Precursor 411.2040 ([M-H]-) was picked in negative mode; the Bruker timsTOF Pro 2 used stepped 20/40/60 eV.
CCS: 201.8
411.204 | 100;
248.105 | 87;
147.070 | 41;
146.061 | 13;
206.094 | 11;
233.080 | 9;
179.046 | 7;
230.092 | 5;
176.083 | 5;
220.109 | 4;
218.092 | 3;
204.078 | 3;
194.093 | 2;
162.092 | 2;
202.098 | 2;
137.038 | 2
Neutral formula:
C22H28N4O4
What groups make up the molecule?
amide, methoxy, benzene ring, morpholine, pyrimidine
Enter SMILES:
COc1ccc2c(c1)CCCN2C(=O)CCc1c(C)nc(N2CCOCC2)[nH]c1=O
